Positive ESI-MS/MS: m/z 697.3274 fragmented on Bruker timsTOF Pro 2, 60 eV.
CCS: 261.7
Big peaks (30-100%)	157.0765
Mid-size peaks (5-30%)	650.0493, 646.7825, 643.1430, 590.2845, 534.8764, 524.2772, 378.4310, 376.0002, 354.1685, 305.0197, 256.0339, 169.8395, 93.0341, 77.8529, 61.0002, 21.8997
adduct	[2M+H]+
formula	C20H20N4O2
groups	amide, aniline nitrogen, benzene ring, pyrazole
smiles	CNC(=O)C1CN(Cc2ccn(-c3ccccc3)n2)c2ccccc2O1
name	N-methyl-4-[(1-phenyl-1H-pyrazol-3-yl)methyl]-3,4-dihydro-2H-1,4-benzoxazine-2-carboxamide
